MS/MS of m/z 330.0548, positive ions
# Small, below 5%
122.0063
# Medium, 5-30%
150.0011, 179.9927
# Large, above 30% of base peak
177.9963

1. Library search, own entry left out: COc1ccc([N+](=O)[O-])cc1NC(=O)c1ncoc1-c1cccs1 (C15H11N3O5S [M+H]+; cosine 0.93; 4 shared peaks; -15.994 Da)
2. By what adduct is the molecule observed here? [M+H]+
3. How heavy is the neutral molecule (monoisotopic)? 329.0470
4. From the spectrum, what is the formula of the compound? C15H11N3O4S
5. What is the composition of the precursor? C15H12N3O4S+
6. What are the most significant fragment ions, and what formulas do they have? 177.9963 C8H4NO2S+, 150.0011 C7H4NOS+
7. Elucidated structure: Cc1ccc([N+](=O)[O-])cc1NC(=O)c1ncoc1-c1cccs1
8. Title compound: N-(2-methyl-5-nitrophenyl)-5-(thiophen-2-yl)-1,3-oxazole-4-carboxamide
9. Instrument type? Bruker timsTOF Pro 2
10. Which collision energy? 20 eV
11. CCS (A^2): 173.9
